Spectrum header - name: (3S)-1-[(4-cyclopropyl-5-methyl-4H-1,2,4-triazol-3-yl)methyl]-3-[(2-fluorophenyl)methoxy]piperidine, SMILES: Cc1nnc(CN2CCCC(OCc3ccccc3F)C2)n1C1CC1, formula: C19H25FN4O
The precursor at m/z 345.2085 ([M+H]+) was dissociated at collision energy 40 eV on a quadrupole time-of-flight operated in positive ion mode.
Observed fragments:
70.0661	66
96.0811	45
98.0970	853
109.0454	999
112.0762	55
192.1190	59
222.1295	934
